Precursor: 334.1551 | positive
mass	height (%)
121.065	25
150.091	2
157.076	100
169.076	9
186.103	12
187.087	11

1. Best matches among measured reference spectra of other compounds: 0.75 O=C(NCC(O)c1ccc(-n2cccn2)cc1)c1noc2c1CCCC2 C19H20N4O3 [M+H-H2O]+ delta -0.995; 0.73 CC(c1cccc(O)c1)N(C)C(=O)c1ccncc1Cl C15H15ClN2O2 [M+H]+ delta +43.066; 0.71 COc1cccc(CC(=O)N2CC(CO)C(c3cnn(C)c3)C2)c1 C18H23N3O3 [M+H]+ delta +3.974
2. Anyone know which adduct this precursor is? [M+H]+
3. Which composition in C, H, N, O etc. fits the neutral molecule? C20H19N3O2
4. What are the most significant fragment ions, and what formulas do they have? 186.103 C11H12N3+, 169.076 C11H9N2+, 157.076 C10H9N2+, 121.065 C8H9O+
5. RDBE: 13
6. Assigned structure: COc1ccc(CC(=O)N2CC(c3cnc4ccccc4n3)C2)cc1
7. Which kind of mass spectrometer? Orbitrap ID-X
8. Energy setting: NCE 30%
